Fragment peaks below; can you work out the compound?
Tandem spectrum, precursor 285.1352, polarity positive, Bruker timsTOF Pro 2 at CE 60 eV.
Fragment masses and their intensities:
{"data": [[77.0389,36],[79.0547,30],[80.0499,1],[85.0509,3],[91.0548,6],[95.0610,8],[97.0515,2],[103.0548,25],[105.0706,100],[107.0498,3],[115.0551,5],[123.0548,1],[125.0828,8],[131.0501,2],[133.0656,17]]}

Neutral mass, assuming [M+H]+: 285.1352 - 1.0073 = 284.1279 Da.
25 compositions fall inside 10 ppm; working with C15H16N4O2 (+2.1 ppm; RDBE 10).
Interpreting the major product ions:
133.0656 C9H9O+, loss of C6H8N4O
125.0828 C5H9N4+, loss of C10H8O2
105.0706 C8H9+, loss of C7H8N4O2
103.0548 C8H7+, loss of C7H10N4O2
91.0548 C7H7+, loss of C8H10N4O2; benzyl/tropylium
79.0547 C6H7+, loss of C9H10N4O2
77.0389 C6H5+, loss of C9H12N4O2; phenyl
Fragment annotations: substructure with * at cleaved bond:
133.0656 *C1CCOc2ccccc21
125.0828 *Nc1nncn1C1CC1
79.0547 *c1ccccc1*
77.0389 *c1ccccc1*
We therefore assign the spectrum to O=C(Nc1nncn1C1CC1)C1CCOc2ccccc21, a compound of formula C15H16N4O2.
